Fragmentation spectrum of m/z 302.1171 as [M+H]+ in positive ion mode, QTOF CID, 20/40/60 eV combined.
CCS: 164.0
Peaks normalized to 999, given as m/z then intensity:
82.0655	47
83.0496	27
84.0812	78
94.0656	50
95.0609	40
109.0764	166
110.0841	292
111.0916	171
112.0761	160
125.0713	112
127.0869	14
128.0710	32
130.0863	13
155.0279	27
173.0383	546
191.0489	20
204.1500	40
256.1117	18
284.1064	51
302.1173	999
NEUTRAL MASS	301.1096
PRECURSOR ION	C12H20N3O4S+
FORMULA	C12H19N3O4S
SMILES	Cc1nn(C)c(C)c1S(=O)(=O)N1CC(C)C(C(=O)O)C1
